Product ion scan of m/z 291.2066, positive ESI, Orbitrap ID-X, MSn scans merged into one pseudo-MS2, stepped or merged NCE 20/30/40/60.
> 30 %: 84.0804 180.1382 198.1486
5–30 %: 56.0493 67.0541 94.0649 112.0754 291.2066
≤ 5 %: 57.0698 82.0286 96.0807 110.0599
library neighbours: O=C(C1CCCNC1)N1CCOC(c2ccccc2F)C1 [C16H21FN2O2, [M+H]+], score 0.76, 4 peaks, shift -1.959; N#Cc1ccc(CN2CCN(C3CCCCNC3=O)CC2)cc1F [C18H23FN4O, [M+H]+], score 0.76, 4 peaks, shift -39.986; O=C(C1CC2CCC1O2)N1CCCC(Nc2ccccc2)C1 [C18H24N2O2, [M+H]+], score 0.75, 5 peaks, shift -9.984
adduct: [M+H]+
formula: C17H26N2O2
groups: amide, alcohol, aniline nitrogen, benzene ring, piperidine
smiles: CCC(C)C(O)C(=O)N1CCCC(Nc2ccccc2)C1
